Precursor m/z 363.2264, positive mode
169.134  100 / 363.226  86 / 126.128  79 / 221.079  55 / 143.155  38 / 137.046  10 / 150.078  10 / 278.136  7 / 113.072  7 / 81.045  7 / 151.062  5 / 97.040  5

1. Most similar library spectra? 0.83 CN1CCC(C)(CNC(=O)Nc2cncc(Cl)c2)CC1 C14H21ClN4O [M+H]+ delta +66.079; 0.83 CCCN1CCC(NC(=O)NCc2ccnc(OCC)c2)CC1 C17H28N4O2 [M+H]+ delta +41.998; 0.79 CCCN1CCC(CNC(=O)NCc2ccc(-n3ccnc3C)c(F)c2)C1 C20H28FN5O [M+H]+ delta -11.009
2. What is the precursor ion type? [M+H]+
3. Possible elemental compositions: C16H26N8O2 (+3.5 ppm), C24H27FN2 (+9.1 ppm), C17H35N2O2PS (+9.5 ppm); 32 CHNOPSFCl formulas within 10 ppm
4. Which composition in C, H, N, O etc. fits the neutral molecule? C16H26N8O2
5. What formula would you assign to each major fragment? 278.136 C11H16N7O2+, 221.079 C8H9N6O2+, 169.134 C9H17N2O+, 150.078 C6H8N5+, 143.155 C8H19N2+, 137.046 C5H5N4O+, 126.128 C8H16N+, 113.072 C5H9N2O+
6. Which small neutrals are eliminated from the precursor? C5H11N (piperidine) to 278.136
7. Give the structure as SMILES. Cc1nc(Cn2nnc(NC(=O)NC(C)CN3CCCCC3)c2C)no1
8. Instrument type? Bruker timsTOF Pro 2
9. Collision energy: stepped 20/40/60 eV
10. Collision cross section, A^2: 195.0
